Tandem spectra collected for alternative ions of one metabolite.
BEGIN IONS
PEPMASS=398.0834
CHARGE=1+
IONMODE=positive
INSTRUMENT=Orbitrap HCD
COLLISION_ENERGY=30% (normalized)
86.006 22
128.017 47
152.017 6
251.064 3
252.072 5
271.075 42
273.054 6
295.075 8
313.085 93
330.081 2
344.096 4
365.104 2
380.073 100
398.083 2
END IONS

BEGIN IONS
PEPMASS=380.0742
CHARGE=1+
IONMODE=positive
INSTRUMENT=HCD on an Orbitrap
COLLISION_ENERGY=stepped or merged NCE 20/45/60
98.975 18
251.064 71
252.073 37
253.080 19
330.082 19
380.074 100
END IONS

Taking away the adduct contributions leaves 397.0761 from 398.0834 as [M+H]+; 397.0775 from 380.0742 as [M+H-H2O]+.
Q: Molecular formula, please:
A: C19H16ClN5OS
Q: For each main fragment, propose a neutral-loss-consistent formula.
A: from the [M+H]+ precursor, 380.073 C19H15ClN5S+, 313.085 C16H14ClN4O+, 271.075 C14H12ClN4+, 128.017 C5H6NOS+, 86.006 C3H4NS+
Q: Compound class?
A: Amines
Q: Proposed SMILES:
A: CC(O)(C#Cc1ccc2c(c1)N(c1nc(N)ncc1Cl)CC2)c1nccs1
